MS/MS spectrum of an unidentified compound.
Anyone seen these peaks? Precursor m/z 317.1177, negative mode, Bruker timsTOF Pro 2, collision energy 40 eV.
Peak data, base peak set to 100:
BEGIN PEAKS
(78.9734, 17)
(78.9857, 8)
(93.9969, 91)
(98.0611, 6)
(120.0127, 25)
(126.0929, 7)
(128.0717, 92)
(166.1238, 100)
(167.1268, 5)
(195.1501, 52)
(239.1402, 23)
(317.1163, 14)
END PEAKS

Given [M-H]-, one obtains M = 317.1177 + 1.0073 = 318.1250 Da.
With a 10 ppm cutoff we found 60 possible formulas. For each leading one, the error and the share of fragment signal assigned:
C13H22N2O5S +0.1 ppm, 99%
C11H24F2N2O2S2 +0.8 ppm, 64%
C12H20FN4O3P -2.3 ppm, 72%
C8H23ClN6O3S +2.8 ppm, 64%
C13H20ClFN4O2 -2.8 ppm, 66%
Scoring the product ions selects C13H22N2O5S (mass error +0.1 ppm, RDBE 4).
Formulas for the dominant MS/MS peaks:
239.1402 C12H19N2O3-, loss of CH2O2S
195.1501 C11H19N2O-, loss of C2H2O4S
166.1238 C10H16NO-, loss of C3H5NO4S
128.0717 C6H10NO2-, loss of C7H11NO3S
120.0127 C3H6NO2S-, loss of C10H15NO3
93.9969 CH4NO2S-, loss of C12H17NO3
78.9734 HNO2S-, loss of C13H20NO3
Assign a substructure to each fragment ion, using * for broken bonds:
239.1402 *N1CCCC(C(=O)NC2(C(=O)O)CCCC2)C1
195.1501 *N1CCCC(C(=O)NC2(*)CCCC2)C1
128.0717 *NC1(C(=O)O)CCCC1
93.9969 *N(*)S(C)(=O)=O
We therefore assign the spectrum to CS(=O)(=O)N1CCCC(C(=O)NC2(C(=O)O)CCCC2)C1, a compound of formula C13H22N2O5S.
